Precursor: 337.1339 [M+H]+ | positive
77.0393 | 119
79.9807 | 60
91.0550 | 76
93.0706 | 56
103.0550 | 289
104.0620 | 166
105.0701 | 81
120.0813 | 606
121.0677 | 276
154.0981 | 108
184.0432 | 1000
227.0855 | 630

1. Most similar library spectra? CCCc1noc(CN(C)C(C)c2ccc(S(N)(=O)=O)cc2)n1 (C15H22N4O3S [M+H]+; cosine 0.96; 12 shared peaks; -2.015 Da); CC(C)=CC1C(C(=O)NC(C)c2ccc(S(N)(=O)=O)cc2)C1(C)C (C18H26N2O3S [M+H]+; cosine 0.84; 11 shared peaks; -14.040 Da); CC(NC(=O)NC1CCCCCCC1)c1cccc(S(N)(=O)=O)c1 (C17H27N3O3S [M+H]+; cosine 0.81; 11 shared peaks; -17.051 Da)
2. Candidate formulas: C10H23F3N4OS2 (+0.3 ppm), C11H19F2N6O2P (-2.7 ppm), C15H20N4O3S (+3.0 ppm), C17H21ClN2O3 (+7.6 ppm); 63 CHNOPSFCl formulas within 10 ppm
3. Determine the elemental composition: C15H20N4O3S
4. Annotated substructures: tertiary amine; sulfonamide; benzene ring
5. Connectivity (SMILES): c1(CN(C)C(C)c2ccc(S(N)(=O)=O)cc2)nc(C2CC2)no1
6. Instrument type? Bruker timsTOF Pro 2
7. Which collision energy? stepped 20/40/60 eV
8. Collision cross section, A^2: 184.9
